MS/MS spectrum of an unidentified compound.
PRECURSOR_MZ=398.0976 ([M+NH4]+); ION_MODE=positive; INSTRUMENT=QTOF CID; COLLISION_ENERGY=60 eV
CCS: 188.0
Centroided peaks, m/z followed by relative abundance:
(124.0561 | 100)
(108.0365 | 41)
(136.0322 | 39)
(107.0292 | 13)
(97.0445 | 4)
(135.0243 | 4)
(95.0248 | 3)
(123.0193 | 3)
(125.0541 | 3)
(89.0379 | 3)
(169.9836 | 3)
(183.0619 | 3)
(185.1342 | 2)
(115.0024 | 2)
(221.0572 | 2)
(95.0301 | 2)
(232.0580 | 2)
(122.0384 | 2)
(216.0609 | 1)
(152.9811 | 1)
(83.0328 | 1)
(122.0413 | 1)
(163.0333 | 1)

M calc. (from [M+NH4]+): 398.0976 - 18.0338 = 380.0638 Da
Of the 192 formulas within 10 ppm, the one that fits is C17H14F2N2O4S (-1.2 ppm, RDBE 11).
The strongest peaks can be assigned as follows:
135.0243 C8H4FO+, loss of C9H14FN3O3S
124.0561 C7H7FN+, loss of C10H11FN2O4S
107.0292 C7H4F+, loss of C10H14FN3O4S
97.0445 C6H6F+, loss of C11H12FN3O4S
The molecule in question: 3-[(2-cyanoethyl)(4-fluorophenyl)sulfamoyl]-5-fluoro-4-methylbenzoic acid (C17H14F2N2O4S), SMILES Cc1c(F)cc(C(=O)O)cc1S(=O)(=O)N(CCC#N)c1ccc(F)cc1.
